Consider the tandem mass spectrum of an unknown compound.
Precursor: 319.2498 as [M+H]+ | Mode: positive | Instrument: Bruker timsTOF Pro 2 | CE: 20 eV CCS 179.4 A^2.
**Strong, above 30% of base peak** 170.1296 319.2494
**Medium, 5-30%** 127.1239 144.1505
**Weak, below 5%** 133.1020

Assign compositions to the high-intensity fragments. 170.1296 C8H16N3O+; 144.1505 C7H18N3+; 133.1020 C10H13+; 127.1239 C7H15N2+. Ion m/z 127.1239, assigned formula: C7H15N2+. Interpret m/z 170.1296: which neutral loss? C10H15N. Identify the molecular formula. C18H30N4O. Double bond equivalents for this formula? 6. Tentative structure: Cc1cc(C)c(CNC(=O)NCC2CN(C)CCN2C)c(C)c1.
